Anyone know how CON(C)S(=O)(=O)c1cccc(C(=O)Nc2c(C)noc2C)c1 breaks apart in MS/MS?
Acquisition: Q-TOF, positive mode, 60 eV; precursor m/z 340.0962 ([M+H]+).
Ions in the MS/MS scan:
INTENSE: m/z 76.0308 [C6H4+] / 104.0260
MODERATE: m/z 94.9950 [C5H3S+] / 122.9902 [C6H3OS+] / 132.0445
FAINT: m/z 75.0228 [C6H3+] / 107.0130 / 109.0451 / 135.0432 / 163.0396 / 168.9957 [C7H5O3S+] / 196.0068 [C8H6NO3S+]
